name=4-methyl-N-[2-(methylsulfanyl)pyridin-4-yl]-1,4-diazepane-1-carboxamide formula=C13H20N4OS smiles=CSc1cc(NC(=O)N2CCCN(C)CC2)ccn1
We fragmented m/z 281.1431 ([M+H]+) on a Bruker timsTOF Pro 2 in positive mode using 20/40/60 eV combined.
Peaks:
- {72.082, 2.7%}
- {87.093, 6.9%}
- {108.033, 2.3%}
- {113.072, 3.3%}
- {113.108, 2.3%}
- {115.124, 100.0%}
- {119.025, 5.6%}
- {152.004, 9.5%}
- {167.028, 30.3%}
